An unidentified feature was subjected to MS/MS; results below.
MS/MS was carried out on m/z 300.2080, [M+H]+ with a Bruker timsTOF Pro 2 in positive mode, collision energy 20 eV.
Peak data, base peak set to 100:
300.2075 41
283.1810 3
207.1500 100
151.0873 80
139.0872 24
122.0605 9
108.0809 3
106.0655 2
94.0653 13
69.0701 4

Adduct [M+H]+ -> M = 300.2080 - 1.0073 = 299.2007 Da
Filtering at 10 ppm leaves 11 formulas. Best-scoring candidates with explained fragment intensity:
C15H26FN3O2 -0.6 ppm, 99%
C18H25N3O +3.2 ppm, 100%
C15H29N3OS -8.1 ppm, 99%
Fragment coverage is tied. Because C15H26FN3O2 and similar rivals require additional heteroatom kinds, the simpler C18H25N3O is chosen (+3.2 ppm; RDBE 8).
With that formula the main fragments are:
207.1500 C12H19N2O+, loss of C6H7N
151.0873 C8H11N2O+, loss of C10H15N
139.0872 C7H11N2O+, loss of C11H15N
122.0605 C7H8NO+, loss of C11H18N2
94.0653 C6H8N+, loss of C12H18N2O
69.0701 C5H9+, loss of C13H17N3O
Substructures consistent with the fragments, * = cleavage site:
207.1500 *C(CNC(=O)C1(C#N)CC(C)C1)C(C)C
151.0873 *CNC(=O)C1(C#N)CC(C)C1
139.0872 *NC(=O)C1(C#N)CC(C)C1
122.0605 *C(=O)C1(C#N)CC(C)C1
Match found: C18H25N3O / CC1CC(C#N)(C(=O)NCC(Nc2ccccc2)C(C)C)C1
